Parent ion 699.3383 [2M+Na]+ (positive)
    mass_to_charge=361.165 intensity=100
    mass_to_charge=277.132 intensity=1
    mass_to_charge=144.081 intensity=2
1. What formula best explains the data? C19H22N4O2
2. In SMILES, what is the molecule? Cc1nc(C2CCCN2C(=O)CCc2c[nH]c3c(C)cccc23)no1
3. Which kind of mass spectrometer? Bruker timsTOF Pro 2
4. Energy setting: 20/40/60 eV combined
5. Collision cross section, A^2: 251.0
